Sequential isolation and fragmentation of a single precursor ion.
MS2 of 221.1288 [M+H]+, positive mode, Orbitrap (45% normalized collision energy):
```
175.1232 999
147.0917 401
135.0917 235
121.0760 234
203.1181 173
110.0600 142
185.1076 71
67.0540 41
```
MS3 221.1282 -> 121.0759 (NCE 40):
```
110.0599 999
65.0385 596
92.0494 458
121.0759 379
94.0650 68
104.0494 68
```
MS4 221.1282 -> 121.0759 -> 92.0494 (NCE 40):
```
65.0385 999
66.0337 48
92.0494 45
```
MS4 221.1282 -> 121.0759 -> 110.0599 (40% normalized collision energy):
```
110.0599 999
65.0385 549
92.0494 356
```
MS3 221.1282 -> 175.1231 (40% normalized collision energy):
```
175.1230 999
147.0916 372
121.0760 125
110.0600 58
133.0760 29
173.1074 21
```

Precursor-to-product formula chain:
C12H17N2O2+ -(C5H8O2)-> C7H9N2+ -(CH3N)-> C6H6N+
C12H17N2O2+ -(CH2O2)-> C11H15N2+
Molecular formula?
C12H16N2O2
Can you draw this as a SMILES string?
Cc1ccc(N2CCCC(C(=O)O)C2)nc1
Compound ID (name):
1-(5-METHYLPYRIDIN-2-YL)PIPERIDINE-3-CARBOXYLIC ACID
